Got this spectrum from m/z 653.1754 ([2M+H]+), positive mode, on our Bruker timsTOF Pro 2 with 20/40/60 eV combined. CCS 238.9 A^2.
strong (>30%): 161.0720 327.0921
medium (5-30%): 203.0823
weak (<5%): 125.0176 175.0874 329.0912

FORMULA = C16H14N4O2S
PRECURSOR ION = C32H29N8O4S2+
FRAGMENTS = 161.0720 C9H9N2O+, 125.0176 C5H5N2S+
SMILES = Cc1[nH]c(=O)c(C#N)c(C)c1CCc1nc(-c2ccsc2)no1
